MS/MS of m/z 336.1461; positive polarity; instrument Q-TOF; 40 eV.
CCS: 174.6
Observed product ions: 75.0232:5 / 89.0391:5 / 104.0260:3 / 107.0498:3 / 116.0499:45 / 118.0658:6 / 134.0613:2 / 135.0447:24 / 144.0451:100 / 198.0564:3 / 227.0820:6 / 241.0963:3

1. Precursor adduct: [M+H]+
2. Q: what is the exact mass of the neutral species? 335.1382
3. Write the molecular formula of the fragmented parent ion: C18H18N5O2+
4. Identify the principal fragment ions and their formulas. 144.0451 C9H6NO+; 118.0658 C8H8N+; 116.0499 C8H6N+; 89.0391 C7H5+; 75.0232 C6H3+
5. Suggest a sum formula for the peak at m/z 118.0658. C8H8N+
6. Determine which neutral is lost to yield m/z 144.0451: C9H12N4O
7. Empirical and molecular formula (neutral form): C18H17N5O2
8. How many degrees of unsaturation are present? 13
9. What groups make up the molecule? amide; benzene ring
10. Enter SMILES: c1cc(C(=O)Nc2ccc(C(=O)NC)cc2C)cc(-n2ccnn2)c1
